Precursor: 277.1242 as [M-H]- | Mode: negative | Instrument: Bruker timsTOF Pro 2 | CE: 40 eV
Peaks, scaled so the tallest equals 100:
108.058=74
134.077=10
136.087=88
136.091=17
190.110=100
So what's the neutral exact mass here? 278.1314. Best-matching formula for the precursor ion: C12H17N6S-. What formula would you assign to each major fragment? 136.087 C7H10N3-; 108.058 C5H6N3-. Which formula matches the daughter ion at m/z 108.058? C5H6N3-. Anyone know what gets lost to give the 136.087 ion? C5H7N3S. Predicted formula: C12H18N6S. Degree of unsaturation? 7. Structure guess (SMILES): CCc1nsc(NCCc2nnc3n2CCCC3)n1. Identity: 3-ethyl-N-(2-{5H,6H,7H,8H-[1,2,4]triazolo[4,3-a]pyridin-3-yl}ethyl)-1,2,4-thiadiazol-5-amine.
